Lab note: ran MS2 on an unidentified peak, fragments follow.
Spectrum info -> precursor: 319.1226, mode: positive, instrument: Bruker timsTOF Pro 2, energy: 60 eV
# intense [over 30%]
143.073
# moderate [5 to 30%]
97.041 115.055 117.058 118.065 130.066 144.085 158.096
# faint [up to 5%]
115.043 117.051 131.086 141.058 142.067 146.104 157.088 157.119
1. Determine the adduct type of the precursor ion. [M+H]+
2. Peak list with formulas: 158.096 C11H12N+; 143.073 C10H9N+; 130.066 C9H8N+; 117.058 C8H7N+; 115.055 C9H7+
3. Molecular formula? C15H18N4O2S
4. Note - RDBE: 9
5. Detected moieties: sulfonamide, benzene ring, indole, pyrazole
6. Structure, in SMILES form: Cc1cccc2[nH]cc(CCNS(=O)(=O)c3cnn(C)c3)c12
